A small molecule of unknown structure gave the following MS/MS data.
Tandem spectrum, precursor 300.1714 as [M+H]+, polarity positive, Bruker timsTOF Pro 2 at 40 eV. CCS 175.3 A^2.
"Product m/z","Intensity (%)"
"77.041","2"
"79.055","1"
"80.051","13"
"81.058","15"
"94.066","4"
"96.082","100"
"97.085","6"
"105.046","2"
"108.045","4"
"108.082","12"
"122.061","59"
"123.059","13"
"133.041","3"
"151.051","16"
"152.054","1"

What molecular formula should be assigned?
C17H21N3O2
Putative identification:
N-{[2-(cyclopropylmethoxy)pyridin-4-yl]methyl}-1,3-dimethyl-1H-pyrrole-2-carboxamide
Can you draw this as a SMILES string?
Cc1ccn(C)c1C(=O)NCc1ccnc(OCC2CC2)c1
